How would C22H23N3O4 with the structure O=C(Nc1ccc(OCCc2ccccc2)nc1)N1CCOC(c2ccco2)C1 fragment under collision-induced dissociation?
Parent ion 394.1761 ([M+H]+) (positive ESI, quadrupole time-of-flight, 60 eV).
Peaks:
77.0394 20 C6H5+
79.0552 21 C6H7+
103.0552 25 C8H7+
105.0706 100 C8H9+
119.0247 13 C6H3N2O+
137.0353 23 C6H5N2O2+
Ion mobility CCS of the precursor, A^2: 197.4
